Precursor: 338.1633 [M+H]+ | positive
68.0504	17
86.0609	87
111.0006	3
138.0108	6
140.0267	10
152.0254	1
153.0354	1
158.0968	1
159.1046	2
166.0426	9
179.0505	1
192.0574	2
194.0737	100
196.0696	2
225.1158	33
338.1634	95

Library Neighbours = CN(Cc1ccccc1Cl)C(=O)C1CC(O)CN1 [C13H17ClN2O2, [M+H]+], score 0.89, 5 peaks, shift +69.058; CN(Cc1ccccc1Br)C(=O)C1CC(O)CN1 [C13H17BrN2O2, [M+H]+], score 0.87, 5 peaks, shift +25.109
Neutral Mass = 337.1557
Formula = C17H24ClN3O2
Fragments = 225.1158 C12H18ClN2+, 194.0737 C11H13ClN+, 140.0267 C7H7ClN+, 86.0609 C4H8NO+, 68.0504 C4H6N+
Smiles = CN(C(=O)C1CC(O)CN1)C1CCN(c2ccc(Cl)cc2)CC1
Instrument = Bruker timsTOF Pro 2
Collision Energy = stepped 20/40/60 eV
Ccs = 189.5
